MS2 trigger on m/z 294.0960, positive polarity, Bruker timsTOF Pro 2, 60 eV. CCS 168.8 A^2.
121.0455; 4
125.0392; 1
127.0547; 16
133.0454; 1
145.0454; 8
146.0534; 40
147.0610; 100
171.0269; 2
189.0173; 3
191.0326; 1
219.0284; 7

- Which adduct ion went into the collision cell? [M+H]+
- Mass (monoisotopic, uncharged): 293.0886
- What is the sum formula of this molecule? C15H16FNO2S
- 2D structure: c1(-c2sc(C(=O)N(C)CCO)cc2C)ccc(F)cc1
